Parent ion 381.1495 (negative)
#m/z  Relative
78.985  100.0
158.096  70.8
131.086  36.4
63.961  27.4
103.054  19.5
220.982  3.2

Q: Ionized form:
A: [M+HCOO]-
Q: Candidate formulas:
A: C15H18F2N6O (+0.8 ppm), C17H24N2O3S (+1.6 ppm), C12H19F3N6O2 (-2.6 ppm), C14H25F5OS (-9.9 ppm); 50 CHNOPSFCl formulas within 10 ppm
Q: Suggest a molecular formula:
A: C17H24N2O3S
Q: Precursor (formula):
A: C18H25N2O5S-
Q: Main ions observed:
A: 158.096 C11H12N-, 131.086 C10H11-, 103.054 C8H7-, 78.985 CH3O2S-, 63.961 O2S-
Q: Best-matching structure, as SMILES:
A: CC(CCS(C)(=O)=O)NC(=O)N1CCC=C(c2ccccc2)C1
Q: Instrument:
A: Bruker timsTOF Pro 2
Q: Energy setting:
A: 60 eV
Q: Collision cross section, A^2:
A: 192.3
